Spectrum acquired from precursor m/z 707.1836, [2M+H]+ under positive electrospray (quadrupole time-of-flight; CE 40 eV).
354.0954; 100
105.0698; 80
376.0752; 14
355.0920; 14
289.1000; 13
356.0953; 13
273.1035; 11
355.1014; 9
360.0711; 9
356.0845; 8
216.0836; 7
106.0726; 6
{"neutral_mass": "353.0868", "formula": "C15H19N3O3S2", "fragments": "105.0698 C8H9+", "smiles": "Cc1ccc(CN(C)C(=O)NCc2ccc(S(N)(=O)=O)s2)cc1"}
